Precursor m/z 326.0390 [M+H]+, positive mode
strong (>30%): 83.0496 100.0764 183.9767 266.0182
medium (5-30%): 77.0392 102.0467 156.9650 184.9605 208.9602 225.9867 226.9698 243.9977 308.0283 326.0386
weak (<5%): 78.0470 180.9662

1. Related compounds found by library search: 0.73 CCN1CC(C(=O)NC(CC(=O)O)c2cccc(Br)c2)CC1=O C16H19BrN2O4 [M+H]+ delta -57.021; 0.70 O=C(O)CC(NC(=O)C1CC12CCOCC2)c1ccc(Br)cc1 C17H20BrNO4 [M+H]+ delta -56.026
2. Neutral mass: 325.0314
3. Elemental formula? C14H16BrNO3
4. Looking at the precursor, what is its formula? C14H17BrNO3+
5. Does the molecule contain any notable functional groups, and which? carboxylic acid; amide; benzene ring; aryl bromide
6. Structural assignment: CC1CC1C(=O)NC(CC(=O)O)c1cccc(Br)c1
7. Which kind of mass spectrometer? Bruker timsTOF Pro 2
8. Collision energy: 20/40/60 eV combined
9. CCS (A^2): 170.0
